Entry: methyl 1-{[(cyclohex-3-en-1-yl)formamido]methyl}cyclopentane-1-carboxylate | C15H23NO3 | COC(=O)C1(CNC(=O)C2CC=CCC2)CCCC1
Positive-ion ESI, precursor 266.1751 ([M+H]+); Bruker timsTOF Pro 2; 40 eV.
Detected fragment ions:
[77.0389, 44] [C6H5+]
[79.0543, 234] [C6H7+]
[81.0699, 1000] [C6H9+]
[83.0854, 20] [C6H11+]
[95.0850, 21] [C7H11+]
[97.0647, 36] [C6H9O+]
[98.0967, 284] [C6H12N+]
[109.0650, 27] [C7H9O+]
[126.0914, 60] [C7H12NO+]
[138.0920, 26] [C8H12NO+]
[206.1544, 32] [C13H20NO+]
